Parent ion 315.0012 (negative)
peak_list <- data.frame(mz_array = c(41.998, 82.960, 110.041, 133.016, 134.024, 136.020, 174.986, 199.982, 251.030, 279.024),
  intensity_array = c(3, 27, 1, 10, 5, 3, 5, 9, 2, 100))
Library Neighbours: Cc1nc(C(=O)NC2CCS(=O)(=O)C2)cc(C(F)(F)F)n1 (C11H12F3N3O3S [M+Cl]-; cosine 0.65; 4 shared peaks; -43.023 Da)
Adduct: [M+Cl]-
Formula: C12H9FN2O3S
Fragments: 279.024 C12H8FN2O3S-, 199.982 C7H3FNO3S-, 82.960 FO2S-, 41.998 CNO-
Smiles: O=C(Nc1ccc(S(=O)(=O)F)cc1)c1ccncc1
Instrument: Orbitrap ID-X
Collision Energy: merged NCE 15/20/60
